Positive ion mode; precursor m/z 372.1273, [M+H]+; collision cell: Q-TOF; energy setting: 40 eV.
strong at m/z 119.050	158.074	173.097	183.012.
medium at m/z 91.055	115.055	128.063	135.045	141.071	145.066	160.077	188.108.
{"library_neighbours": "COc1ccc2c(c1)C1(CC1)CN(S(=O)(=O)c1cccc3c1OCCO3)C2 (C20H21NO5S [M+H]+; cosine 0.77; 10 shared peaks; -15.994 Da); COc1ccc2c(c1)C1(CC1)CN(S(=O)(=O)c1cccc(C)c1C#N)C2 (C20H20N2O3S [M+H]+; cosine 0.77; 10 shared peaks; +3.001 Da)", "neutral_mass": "371.1191", "candidate_formulas": "C11H20F6N3O2P (+0.8 ppm), C20H21NO4S (+2.4 ppm), C13H16ClF2N9 (+4.0 ppm), C8H21F4N7OS2 (+4.1 ppm), C13H23F6NS2 (+6.5 ppm); 101 CHNOPSFCl formulas within 10 ppm", "formula": "C20H21NO4S", "smiles": "S(=O)(=O)(c1cccc2c1OCC2)N1Cc2ccc(OC)cc2C2(CC2)C1"}
